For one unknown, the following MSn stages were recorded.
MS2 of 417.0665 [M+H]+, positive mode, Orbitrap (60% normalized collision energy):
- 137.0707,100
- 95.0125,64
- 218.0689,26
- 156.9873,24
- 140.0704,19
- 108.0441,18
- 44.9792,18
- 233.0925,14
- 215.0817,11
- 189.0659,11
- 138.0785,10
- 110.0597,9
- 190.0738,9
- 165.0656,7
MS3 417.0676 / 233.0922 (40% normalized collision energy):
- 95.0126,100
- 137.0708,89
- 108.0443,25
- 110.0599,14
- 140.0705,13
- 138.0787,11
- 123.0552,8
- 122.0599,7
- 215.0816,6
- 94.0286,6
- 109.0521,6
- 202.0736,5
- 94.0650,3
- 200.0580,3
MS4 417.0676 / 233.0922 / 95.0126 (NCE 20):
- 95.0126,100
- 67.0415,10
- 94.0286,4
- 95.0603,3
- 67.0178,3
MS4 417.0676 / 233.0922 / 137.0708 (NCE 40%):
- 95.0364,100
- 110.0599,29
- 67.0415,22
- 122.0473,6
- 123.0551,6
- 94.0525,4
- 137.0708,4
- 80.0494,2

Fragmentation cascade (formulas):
C20H18ClN2O4S+, minus C8H5ClOS gives C12H13N2O3+, minus C7H10N2O gives C5H3O2+
C20H18ClN2O4S+, minus C8H5ClOS gives C12H13N2O3+, minus C5H4O2 gives C7H9N2O+
formula	C20H17ClN2O4S
smiles	c1(C(=O)Nc2ccc(OC)c(NC(=O)CSc3ccc(Cl)cc3)c2)ccco1
